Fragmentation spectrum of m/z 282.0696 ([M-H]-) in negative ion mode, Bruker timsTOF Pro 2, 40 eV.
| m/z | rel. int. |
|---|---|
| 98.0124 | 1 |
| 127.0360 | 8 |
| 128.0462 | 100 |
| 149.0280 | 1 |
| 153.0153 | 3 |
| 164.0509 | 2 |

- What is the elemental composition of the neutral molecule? C12H11F2N3O3
- Give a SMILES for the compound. CN(Cc1noc(O)n1)C(=O)Cc1cc(F)ccc1F
